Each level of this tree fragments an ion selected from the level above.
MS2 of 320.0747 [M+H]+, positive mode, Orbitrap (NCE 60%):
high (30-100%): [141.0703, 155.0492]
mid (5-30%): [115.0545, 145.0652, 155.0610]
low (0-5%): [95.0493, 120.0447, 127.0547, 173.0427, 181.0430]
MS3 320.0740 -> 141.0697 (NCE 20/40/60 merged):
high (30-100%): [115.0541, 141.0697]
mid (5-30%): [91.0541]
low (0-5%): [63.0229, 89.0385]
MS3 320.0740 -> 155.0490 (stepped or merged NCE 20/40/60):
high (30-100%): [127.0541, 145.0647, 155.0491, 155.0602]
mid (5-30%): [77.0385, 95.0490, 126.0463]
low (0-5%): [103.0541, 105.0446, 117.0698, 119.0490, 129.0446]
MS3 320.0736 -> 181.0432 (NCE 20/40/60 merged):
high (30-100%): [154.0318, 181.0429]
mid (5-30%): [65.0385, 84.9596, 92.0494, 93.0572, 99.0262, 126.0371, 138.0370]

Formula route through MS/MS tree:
C19H14NO2S+ -(C8H5NO2S)-> C11H9+
C19H14NO2S+ -(C8H7NOS)-> C11H7O+
{"formula": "C19H13NO2S", "smiles": "O=C(CSc1nc2ccccc2o1)c1ccc2ccccc2c1"}
